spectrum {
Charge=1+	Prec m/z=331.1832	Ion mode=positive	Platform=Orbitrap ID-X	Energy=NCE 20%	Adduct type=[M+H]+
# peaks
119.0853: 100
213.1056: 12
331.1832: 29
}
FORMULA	C19H26N2OS
SMILES	Cc1[nH]c(SCc2cc(C)ccc2C)nc(=O)c1CCCCC
